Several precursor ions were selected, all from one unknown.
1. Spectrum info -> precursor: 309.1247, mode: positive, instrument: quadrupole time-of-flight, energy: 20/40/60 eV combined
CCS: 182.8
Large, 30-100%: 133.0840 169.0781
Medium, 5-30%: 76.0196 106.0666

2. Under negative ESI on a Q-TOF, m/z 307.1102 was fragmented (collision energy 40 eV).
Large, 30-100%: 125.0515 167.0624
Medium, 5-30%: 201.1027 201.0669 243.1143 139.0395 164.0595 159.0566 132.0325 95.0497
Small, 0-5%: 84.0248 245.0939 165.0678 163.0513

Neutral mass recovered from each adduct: 308.1174 from 309.1247 as [M+H]+; 308.1175 from 307.1102 as [M-H]-.
1. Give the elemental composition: C15H17FN2O4
2. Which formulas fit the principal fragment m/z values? from the [M+H]+ precursor, 169.0781 C8H10FN2O+
3. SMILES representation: c1(NC(C)=O)ccc(F)c(NC(=O)C2CCC(C(=O)O)C2)c1
